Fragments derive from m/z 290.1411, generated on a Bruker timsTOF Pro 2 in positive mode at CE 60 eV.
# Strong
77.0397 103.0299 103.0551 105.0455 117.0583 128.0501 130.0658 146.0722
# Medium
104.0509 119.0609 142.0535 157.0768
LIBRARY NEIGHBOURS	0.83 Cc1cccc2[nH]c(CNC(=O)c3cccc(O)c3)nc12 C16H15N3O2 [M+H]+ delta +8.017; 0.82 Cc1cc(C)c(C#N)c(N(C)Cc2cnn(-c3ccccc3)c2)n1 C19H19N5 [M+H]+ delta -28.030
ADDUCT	[M+H]+
FORMULA	C17H15N5
SMILES	CN(Cc1cnn(-c2ccccc2)c1)c1ccc(C#N)cn1
